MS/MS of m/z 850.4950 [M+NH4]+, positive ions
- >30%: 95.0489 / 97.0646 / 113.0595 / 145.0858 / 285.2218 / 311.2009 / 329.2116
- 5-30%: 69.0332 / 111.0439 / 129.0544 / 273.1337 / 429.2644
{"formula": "C45H68O14", "fragments": "145.0858 C7H13O3+; 113.0595 C6H9O2+; 97.0646 C6H9O+", "groups": "ester; ketone; alcohol; methoxy; epoxide; steroid-type tetracycle", "name": "Marsdenoside B", "smiles": "C1(O)C(OC2C(C)OC(OC3CCC4(C)C(CCC56OC57CCC(C(C)=O)C7(C)C(OC(=O)C(C)=CC)C(OC(=O)C(C)=CC)C46)C3)CC2OC)OC(C)C(O)C1OC", "instrument": "Orbitrap ID-X", "collision_energy": "NCE 15"}
